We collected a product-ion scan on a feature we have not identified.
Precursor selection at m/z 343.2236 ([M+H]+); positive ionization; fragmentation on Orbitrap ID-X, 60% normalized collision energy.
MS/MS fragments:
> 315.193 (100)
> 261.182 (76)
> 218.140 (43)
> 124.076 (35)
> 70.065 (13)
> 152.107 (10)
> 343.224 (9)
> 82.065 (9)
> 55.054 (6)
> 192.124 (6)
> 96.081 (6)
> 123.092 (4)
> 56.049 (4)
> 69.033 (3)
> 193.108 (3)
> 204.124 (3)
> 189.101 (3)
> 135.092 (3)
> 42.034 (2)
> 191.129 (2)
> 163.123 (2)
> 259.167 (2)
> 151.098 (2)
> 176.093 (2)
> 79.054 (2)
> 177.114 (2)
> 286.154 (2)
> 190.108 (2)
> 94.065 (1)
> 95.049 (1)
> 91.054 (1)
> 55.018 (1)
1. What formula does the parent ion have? C18H27N6O+
2. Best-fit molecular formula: C18H26N6O
3. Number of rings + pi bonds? 9
4. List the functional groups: amide, aniline nitrogen, piperazine, pyrimidine
5. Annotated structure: CCCc1cc(N2CCN(C(=O)C3CCC3)CC2)nc2nnc(C)n12
6. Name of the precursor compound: 1-CYCLOBUTANECARBONYL-4-{3-METHYL-5-PROPYL-[1,2,4]TRIAZOLO[4,3-A]PYRIMIDIN-7-YL}PIPERAZINE
